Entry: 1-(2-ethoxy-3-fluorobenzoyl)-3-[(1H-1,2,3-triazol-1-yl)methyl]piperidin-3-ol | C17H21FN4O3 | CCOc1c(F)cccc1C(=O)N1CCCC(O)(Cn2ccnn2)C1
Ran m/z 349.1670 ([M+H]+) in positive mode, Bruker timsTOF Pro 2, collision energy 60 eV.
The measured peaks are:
strong (over 30%): 83.0293	139.0203
medium (5 to 30%): 91.0544	109.0450	111.0245	149.0401
weak (up to 5%): 139.0563
Collision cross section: 175.5
